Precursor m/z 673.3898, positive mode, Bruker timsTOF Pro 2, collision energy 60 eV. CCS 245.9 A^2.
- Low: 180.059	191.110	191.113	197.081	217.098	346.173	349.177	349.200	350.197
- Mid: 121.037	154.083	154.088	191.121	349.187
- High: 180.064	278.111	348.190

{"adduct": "[2M+Na]+", "formula": "C16H27N3O4", "smiles": "CCC(CC)c1cc(CNC(=O)NCC2CCC(CO)O2)on1"}
